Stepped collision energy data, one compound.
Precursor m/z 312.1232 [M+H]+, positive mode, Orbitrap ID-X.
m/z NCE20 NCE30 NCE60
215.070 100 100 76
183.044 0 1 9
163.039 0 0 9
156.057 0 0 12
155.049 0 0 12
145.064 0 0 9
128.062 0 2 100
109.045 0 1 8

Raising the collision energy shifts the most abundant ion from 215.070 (C13H11O3+) to 128.062 (C10H8+).
- Molecular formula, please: C18H17NO4
- Annotated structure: COC(=O)c1ccc(-c2ccc(CNCc3ccco3)o2)cc1
